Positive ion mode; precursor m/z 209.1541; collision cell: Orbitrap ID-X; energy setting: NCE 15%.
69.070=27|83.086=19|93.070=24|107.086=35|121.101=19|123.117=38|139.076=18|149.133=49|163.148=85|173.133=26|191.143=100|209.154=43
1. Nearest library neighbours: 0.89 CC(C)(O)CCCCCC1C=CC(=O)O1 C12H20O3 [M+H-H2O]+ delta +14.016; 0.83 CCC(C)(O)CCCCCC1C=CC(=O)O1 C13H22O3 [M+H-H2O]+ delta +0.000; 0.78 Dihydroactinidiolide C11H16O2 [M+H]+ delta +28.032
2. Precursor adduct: [M+H-H2O]+
3. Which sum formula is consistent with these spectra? C13H22O3
4. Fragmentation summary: 191.143 C13H19O+, 163.148 C12H19+, 149.133 C11H17+
5. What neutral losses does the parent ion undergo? H2O (water) to 191.143; CH2O2 (formic acid (or H2O + CO)) to 163.148
6. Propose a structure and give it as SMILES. CC(O)C(C)CCCCCC1C=CC(=O)O1
7. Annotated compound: (2S)-2-[(6S)-7-hydroxy-6-methyloctyl]-2H-furan-5-one
8. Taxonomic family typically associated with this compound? Streptomycetaceae
